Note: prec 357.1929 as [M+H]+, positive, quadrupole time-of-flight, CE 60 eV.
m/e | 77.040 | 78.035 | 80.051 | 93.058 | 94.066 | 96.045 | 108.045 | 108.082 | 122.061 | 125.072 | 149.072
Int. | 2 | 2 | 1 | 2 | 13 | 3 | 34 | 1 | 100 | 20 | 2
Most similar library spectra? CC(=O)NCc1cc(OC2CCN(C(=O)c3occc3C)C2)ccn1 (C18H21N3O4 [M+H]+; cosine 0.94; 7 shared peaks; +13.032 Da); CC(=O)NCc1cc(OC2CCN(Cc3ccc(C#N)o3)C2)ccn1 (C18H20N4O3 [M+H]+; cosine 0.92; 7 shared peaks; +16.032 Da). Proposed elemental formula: C19H24N4O3. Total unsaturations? 10. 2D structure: CC(=O)NCc1cc(OC2CCN(C(=O)c3ccc(C)n3C)C2)ccn1.
